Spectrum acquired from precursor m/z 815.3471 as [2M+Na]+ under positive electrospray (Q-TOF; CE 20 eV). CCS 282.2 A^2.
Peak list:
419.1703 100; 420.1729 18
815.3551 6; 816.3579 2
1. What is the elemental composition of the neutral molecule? C21H24N4O4
2. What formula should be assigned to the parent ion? C42H48N8NaO8+
